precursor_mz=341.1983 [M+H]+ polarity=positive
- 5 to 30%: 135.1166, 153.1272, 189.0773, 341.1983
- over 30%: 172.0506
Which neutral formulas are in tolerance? C12H24N10S (+1.2 ppm), C17H29N2O3P (-1.6 ppm), C19H24N4O2 (+3.2 ppm), C15H29FO7 (+3.8 ppm), C14H30FN2O4P (-5.0 ppm); 18 CHNOPSFCl formulas within 5 ppm. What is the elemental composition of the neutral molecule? C19H24N4O2. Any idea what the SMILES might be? O=C(NC1CCOC2(CCCCC2)C1)c1cccnc1-n1cccn1. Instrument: Orbitrap ID-X. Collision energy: 20% (normalized).
